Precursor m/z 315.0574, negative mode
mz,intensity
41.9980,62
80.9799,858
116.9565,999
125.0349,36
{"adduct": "[M-H]-", "formula": "C13H17ClN2O3S", "fragments": "116.9565 C4H2ClS-, 80.9799 C4HS-, 41.9980 CNO-", "diagnostic_ions": "41.9980 = cyanate", "smiles": "C1CN(C(=O)OC)CCC1CNC(=O)c1ccc(Cl)s1", "instrument": "Orbitrap ID-X", "collision_energy": "NCE 60%"}
